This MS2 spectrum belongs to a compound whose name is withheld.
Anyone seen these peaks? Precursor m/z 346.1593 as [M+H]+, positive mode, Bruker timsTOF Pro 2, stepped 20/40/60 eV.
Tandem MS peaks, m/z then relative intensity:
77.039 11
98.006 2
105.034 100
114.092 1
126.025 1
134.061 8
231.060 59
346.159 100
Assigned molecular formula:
C18H23N3O2S
Putative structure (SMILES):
CCC1COCCN1Cc1csc(CNC(=O)c2ccccc2)n1
